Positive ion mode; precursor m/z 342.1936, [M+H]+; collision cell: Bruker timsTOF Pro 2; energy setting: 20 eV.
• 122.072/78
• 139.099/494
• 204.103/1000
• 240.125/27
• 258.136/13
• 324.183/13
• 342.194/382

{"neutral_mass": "341.1852", "formula": "C18H23N5O2", "fragments": "204.103 C12H14NO2+, 139.099 C6H11N4+, 122.072 C6H8N3+", "smiles": "CC(C)(C)C(=O)Nc1ccccc1C(=O)NC1CCCn2ncnc21"}
